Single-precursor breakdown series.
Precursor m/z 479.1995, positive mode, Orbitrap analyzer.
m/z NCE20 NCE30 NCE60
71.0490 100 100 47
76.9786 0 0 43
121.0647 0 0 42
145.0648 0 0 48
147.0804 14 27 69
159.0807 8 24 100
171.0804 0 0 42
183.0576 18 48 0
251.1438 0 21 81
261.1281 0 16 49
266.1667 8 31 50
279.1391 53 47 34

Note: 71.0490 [C4H7O+] is the top peak at low CE, replaced by 159.0807 [C11H11O+] once the energy is high.
{"adduct": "[M+H]+", "fragments": "279.1391 C16H20FO3+, 266.1667 C19H22O+, 261.1281 C16H18FO2+, 251.1438 C15H20FO2+, 183.0576 C10H12ClO+, 171.0804 C12H11O+, 159.0807 C11H11O+, 147.0804 C10H11O+", "formula": "C26H32ClFO5", "class": "Steroids and steroid derivatives / Pregnane steroids", "smiles": "CCCC(=O)OC1(C(=O)CCl)C(C)CC2C3CCC4=CC(=O)C=CC4(C)C3(F)C(=O)CC21C", "name": "clobetasone butyrate"}
